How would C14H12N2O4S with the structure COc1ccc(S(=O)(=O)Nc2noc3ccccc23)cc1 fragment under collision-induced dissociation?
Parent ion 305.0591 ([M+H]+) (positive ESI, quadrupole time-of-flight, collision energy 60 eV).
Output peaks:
strong (>30%): 92.0264 [C6H4O+] 77.0393 [C6H5+]
medium (5-30%): 123.0444 107.0496 [C7H7O+] 95.0497 [C6H7O+]
weak (<5%): 79.0545 [C6H7+] 63.0243 [C5H3+]
